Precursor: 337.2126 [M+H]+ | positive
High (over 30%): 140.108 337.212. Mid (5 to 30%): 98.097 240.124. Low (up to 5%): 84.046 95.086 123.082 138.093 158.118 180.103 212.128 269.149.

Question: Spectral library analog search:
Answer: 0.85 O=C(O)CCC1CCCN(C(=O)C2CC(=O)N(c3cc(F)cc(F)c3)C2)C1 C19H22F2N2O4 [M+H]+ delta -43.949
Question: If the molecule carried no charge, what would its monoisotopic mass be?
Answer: 336.2049
Question: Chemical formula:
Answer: C18H28N2O4
Question: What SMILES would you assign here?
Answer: O=C(O)CCC1CCCCN1C(=O)C1CC(=O)N(C2CCCC2)C1
Question: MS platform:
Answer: Bruker timsTOF Pro 2
Question: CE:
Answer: stepped 20/40/60 eV
Question: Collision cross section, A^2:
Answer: 177.0
